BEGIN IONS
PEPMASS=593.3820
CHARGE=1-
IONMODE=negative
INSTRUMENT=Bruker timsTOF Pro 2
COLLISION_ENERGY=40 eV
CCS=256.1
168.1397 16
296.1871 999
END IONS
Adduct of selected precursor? [2M-H]-. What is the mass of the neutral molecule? 297.1940. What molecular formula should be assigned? C16H27NO4. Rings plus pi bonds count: 4. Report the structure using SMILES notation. O=C(CCCC1CCCCC1)N1CCC(O)(C(=O)O)CC1. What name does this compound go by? 1-(4-cyclohexylbutanoyl)-4-hydroxypiperidine-4-carboxylic acid.
